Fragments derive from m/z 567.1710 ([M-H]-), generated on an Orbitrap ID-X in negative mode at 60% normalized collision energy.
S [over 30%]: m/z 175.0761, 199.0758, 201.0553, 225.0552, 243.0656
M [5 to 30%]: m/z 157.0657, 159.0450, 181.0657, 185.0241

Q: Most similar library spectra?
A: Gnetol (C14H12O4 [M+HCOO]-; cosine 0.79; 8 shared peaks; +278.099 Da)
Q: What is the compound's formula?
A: C26H32O14
Q: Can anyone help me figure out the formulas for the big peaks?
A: 243.0656 C14H11O4-; 225.0552 C14H9O3-; 201.0553 C12H9O3-; 199.0758 C13H11O2-; 159.0450 C10H7O2-
Q: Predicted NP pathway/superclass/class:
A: Shikimates and Phenylpropanoids; Stilbenoids
Q: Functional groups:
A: phenol, alcohol, glycoside, benzene ring
Q: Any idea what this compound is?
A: Mulberroside A
Q: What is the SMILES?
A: C1(Oc2cc(O)cc(C=Cc3ccc(OC4OC(CO)C(O)C(O)C4O)cc3O)c2)OC(CO)C(O)C(O)C1O
